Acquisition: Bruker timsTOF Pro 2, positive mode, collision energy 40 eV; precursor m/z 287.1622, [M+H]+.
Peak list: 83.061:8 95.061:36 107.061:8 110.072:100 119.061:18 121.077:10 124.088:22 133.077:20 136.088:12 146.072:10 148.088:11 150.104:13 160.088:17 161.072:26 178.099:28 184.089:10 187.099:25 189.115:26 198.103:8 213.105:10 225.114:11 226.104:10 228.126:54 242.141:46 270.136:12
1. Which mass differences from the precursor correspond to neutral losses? CH3NO (formamide (or NH3 + CO)) to 242.141
2. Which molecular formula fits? C14H18N6O
3. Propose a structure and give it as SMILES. Cc1cc(NC2CCC(=O)NC2c2cnn(C)c2)ncn1
